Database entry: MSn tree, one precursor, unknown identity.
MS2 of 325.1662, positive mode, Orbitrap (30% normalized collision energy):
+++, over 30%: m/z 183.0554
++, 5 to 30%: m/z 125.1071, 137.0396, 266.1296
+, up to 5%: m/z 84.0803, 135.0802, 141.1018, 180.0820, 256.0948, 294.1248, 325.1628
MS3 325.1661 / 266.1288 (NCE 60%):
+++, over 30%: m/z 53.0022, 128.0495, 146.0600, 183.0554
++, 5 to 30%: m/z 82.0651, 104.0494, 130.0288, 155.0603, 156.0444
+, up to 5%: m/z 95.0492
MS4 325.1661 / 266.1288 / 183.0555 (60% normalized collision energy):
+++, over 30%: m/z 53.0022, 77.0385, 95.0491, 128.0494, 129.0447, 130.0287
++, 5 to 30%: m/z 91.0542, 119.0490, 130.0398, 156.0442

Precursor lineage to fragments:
C18H21N4O2+, minus C2H5NO gives C16H16N3O+, minus C5H9N gives C11H7N2O+
Adduct	[M+H]+
Formula	C18H20N4O2
Smiles	CNC(=O)C1CCCN(C(=O)c2cncnc2-c2ccccc2)C1
